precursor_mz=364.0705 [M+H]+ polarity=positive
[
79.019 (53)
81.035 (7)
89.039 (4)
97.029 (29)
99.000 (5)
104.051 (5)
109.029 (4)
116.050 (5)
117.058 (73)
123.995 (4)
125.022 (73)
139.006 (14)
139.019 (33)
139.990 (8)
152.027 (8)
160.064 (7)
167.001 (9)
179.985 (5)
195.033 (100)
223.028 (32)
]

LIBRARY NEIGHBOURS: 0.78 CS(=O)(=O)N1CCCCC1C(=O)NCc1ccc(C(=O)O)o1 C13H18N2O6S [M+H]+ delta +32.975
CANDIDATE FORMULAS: C10H9F4N9S (-1.5 ppm), C16H14ClN3O5 (+2.8 ppm), C22H9N3O3 (-3.2 ppm), C13H11FN7O3P (-3.5 ppm), C13H18ClN3O5S (-6.5 ppm); 121 CHNOPSFCl formulas within 10 ppm
FORMULA: C16H14ClN3O5
FRAGMENTS: 223.028 C10H8ClN2O2+, 195.033 C9H8ClN2O+, 125.022 C6H5O3+, 117.058 C8H7N+, 79.019 C5H3O+
SMILES: O=C(O)c1ccc(CNC(=O)c2cc(N3CCNC3=O)ccc2Cl)o1
INSTRUMENT: Bruker timsTOF Pro 2
COLLISION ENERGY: 60 eV
CCS: 179.7
